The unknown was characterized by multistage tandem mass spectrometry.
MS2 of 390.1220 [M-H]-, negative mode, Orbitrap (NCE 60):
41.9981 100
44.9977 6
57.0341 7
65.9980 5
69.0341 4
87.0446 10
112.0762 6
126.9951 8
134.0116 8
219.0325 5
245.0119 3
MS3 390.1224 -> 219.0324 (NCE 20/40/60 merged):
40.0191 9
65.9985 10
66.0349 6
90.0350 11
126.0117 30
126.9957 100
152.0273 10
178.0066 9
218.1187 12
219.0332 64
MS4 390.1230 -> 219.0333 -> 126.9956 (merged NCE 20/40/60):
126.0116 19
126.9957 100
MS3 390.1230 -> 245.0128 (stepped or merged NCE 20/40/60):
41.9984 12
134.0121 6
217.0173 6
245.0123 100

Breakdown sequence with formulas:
C19H21ClN3O4- -(C8H13NO3)-> C11H8ClN2O- -(C5H4N2)-> C6H4ClO-
C19H21ClN3O4- -(C7H15NO2)-> C12H6ClN2O2-
{"formula": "C19H22ClN3O4", "smiles": "COCC1(O)CCN(C(=O)Nc2ccnc(Oc3ccccc3Cl)c2)CC1"}
